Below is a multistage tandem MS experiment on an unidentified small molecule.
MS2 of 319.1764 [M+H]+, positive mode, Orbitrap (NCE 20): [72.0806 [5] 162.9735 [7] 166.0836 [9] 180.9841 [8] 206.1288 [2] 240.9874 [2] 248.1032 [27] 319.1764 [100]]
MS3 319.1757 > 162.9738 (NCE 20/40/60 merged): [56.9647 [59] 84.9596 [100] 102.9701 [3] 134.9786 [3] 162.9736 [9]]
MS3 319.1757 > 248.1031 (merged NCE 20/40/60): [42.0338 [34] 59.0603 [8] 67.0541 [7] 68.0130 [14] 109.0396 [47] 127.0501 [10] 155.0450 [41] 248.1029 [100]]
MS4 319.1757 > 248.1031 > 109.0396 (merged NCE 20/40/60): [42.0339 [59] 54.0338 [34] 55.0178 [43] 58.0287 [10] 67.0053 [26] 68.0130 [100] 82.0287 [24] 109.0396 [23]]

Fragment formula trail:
C16H23N4O3+ -(C4H9N)-> C12H14N3O3+ -(C7H9NO2)-> C5H5N2O+
{"formula": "C16H22N4O3", "smiles": "COc1cc(C(=O)N2CCCC(C(=O)N3CCCC3)C2)ncn1"}
